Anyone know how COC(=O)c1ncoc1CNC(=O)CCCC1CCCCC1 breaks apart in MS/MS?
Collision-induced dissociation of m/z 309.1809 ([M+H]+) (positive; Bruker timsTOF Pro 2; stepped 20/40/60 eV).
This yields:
**tall [> 30 %]** 125.035 / 135.118 / 140.035 / 157.062
**medium [5–30 %]** 77.040 / 79.055 / 91.055 / 93.071 / 107.087 / 110.024 / 309.181
**short [≤ 5 %]** 81.071 / 82.030 / 96.009 / 97.041 / 112.040
Collision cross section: 177.7
